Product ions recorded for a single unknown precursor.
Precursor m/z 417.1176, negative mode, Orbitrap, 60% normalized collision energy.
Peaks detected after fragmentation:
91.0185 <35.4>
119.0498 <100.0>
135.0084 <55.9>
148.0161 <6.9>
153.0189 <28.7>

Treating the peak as [M-H]- leaves a neutral of 417.1176 + 1.0073 = 418.1249 Da.
5 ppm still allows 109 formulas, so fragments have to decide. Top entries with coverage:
C14H19FN6O8 +0.1 ppm, 100%
C20H25F3O2S2 +0.2 ppm, 100%
C22H23FO5S -0.4 ppm, 100%
C15H23N4O8P -1.1 ppm, 100%
C21H22O9 -3.6 ppm, 100%
Candidate C21H22O9 preferred (-3.6 ppm, RDBE 11); candidates such as C14H19FN6O8 achieve the same coverage only with more heteroatom kinds.
Explained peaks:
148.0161 C8H4O3-, loss of C13H17O6
135.0084 C7H3O3-, loss of C14H18O6
119.0498 C8H7O-, loss of C13H14O8
91.0185 C6H3O-, loss of C15H18O8
Q: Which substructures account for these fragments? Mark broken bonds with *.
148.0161 *CC(=O)c1ccc(O)cc1O*
135.0084 *Oc1cc(O)ccc1C(*)=O
Which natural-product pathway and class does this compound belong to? Shikimates and Phenylpropanoids / Flavonoids / Flavanones
The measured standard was Liquiritin (C21H22O9), SMILES O=C1CC(c2ccc(OC3OC(CO)C(O)C(O)C3O)cc2)Oc2cc(O)ccc21.
